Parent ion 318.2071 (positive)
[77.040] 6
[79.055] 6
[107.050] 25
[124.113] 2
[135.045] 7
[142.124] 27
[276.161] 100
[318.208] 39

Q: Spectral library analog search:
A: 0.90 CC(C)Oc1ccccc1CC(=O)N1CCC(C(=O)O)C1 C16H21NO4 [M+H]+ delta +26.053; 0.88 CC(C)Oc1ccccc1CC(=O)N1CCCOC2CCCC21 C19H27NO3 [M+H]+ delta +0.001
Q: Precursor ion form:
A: [M+H]+
Q: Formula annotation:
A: C19H27NO3
Q: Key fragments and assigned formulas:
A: 276.161 C16H22NO3+; 142.124 C8H16NO+; 135.045 C8H7O2+; 107.050 C7H7O+; 77.040 C6H5+
Q: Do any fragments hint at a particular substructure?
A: 77.040 = phenyl
Q: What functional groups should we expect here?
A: amide; benzene ring; pyrrolidine
Q: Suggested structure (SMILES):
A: CC(C)Oc1ccccc1CC(=O)N1CCC2(CCCOC2)C1
Q: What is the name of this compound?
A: 1-{7-oxa-2-azaspiro[4.5]decan-2-yl}-2-[2-(propan-2-yloxy)phenyl]ethan-1-one
Q: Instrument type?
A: Bruker timsTOF Pro 2
Q: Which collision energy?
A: 20/40/60 eV combined
Q: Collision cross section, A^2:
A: 179.6
